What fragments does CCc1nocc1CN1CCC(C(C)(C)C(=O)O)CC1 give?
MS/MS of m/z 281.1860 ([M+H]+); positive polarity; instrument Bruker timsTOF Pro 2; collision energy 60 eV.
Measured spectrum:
strong (>30%): 82.029 [C4H4NO+] 82.066 [C5H8N+]
medium (5-30%): 70.066 [C4H8N+] 80.050 [C5H6N+] 84.081 [C5H10N+] 97.102 [C7H13+] 126.128 [C8H16N+]
weak (<5%): 111.081 [C7H11O+]
